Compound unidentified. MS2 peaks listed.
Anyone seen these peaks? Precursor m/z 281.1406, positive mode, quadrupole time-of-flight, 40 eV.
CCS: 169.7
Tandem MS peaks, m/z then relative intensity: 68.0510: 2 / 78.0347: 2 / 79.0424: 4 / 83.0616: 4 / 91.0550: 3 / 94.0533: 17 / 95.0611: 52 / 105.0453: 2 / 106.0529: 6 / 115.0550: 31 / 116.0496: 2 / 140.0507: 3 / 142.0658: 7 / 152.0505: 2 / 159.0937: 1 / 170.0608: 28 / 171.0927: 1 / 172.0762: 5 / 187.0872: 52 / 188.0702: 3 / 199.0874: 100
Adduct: [M+H]+
Neutral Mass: 280.1324
Precursor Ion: C16H17N4O+
Fragments: 199.0874 C12H11N2O+; 187.0872 C11H11N2O+; 95.0611 C5H7N2+
Formula: C16H16N4O
Rdbe: 11
Groups: aniline nitrogen; benzene ring; pyridine; pyrazole
Smiles: Cc1n[nH]cc1CNc1ccc(Oc2ccccc2)cn1
